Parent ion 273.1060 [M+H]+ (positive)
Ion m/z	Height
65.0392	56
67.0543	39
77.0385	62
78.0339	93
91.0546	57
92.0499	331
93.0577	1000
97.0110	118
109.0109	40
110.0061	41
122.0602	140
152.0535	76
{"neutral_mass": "272.0983", "formula": "C15H16N2OS", "fragments": "152.0535 C8H10NS+; 122.0602 C7H8NO+; 110.0061 C5H4NS+; 97.0110 C5H5S+; 93.0577 C6H7N+; 92.0499 C6H6N+; 78.0339 C5H4N+; 77.0385 C6H5+", "smiles": "Cc1ccc(C(=O)N2CCCC2c2ccsc2)cn1", "instrument": "Bruker timsTOF Pro 2", "collision_energy": "60 eV", "ccs": "161.3"}
